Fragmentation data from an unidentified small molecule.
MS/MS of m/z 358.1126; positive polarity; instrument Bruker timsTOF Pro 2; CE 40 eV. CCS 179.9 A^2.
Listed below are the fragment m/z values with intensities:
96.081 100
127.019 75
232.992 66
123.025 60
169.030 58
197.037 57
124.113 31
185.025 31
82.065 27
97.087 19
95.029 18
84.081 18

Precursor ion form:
[M+H]+
Proposed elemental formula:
C16H20FNO5S
SMILES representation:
O=C(O)COc1ccc(S(=O)(=O)N2CCCC(C3CC3)C2)cc1F
